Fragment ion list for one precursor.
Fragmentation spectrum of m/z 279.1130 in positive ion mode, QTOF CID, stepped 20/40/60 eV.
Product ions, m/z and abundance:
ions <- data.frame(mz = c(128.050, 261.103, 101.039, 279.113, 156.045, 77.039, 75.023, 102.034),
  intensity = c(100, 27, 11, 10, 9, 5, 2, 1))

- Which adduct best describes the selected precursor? [M+H]+
- Exercise: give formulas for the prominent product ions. 261.103 C17H13N2O+, 156.045 C10H6NO+, 128.050 C9H6N+
- What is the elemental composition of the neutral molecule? C17H14N2O2
- What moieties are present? amide, methoxy, benzene ring, pyridine
- Translate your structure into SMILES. COc1ccc(NC(=O)c2nccc3ccccc23)cc1
